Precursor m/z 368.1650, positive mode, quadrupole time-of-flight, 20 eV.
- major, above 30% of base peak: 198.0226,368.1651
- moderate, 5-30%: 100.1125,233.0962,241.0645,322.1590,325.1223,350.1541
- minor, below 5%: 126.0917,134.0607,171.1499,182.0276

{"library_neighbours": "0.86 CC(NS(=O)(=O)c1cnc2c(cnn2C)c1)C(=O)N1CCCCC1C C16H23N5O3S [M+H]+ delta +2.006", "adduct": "[M+H]+", "neutral_mass": "367.1566", "formula": "C17H25N3O4S", "precursor_ion": "C17H26N3O4S+", "smiles": "CC(=O)Nc1ccc(S(=O)(=O)NC(C)C(=O)N2CCCCCC2)cc1"}
